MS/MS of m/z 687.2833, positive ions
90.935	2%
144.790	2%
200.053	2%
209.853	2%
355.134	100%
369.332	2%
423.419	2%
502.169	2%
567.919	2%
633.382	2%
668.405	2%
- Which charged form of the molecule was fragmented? [2M+Na]+
- Neutral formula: C14H19F3N4O2
- Instrument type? Bruker timsTOF Pro 2
- Collision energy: 60 eV
- CCS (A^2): 239.4
